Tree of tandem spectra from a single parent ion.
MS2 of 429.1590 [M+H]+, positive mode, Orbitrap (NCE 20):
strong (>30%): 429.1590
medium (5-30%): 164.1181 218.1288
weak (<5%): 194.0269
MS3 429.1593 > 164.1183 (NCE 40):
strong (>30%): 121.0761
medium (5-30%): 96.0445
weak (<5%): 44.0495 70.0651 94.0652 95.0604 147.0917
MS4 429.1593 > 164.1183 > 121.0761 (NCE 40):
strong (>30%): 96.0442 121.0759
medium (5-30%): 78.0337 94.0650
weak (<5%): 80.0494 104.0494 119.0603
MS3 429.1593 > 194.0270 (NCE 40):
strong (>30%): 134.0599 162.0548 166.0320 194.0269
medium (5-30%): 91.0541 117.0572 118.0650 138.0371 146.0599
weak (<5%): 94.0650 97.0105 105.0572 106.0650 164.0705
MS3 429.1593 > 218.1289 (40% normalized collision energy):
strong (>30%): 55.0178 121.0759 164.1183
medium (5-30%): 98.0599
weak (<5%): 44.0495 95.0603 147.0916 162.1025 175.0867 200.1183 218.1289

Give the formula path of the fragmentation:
C21H25N4O4S+ -(C12H11NO4S)-> C9H14N3+ -(C2H5N)-> C7H9N2+
C21H25N4O4S+ -(C12H17N3O2)-> C9H8NO2S+
C21H25N4O4S+ -(C9H9NO3S)-> C12H16N3O+
1. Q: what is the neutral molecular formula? C21H24N4O4S
2. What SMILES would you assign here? CN1C(=O)Cc2cc(S(=O)(=O)CCC(=O)N3CCN(c4ccccn4)CC3)ccc21
3. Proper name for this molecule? 1-METHYL-5-{3-OXO-3-[4-(PYRIDIN-2-YL)PIPERAZIN-1-YL]PROPANESULFONYL}-2,3-DIHYDRO-1H-INDOL-2-ONE
